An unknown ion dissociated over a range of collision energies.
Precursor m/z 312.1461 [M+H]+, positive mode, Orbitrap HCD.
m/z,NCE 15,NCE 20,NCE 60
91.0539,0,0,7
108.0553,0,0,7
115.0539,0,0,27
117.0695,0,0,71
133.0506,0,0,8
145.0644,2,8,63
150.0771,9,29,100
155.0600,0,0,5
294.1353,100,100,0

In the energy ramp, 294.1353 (C16H16N5O+) starts as the base peak and 150.0771 (C6H8N5+) ends as it.
1. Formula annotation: C16H17N5O2
2. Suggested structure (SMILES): Cn1cnc2c(NCC3(O)CCOc4ccccc43)ncnc21
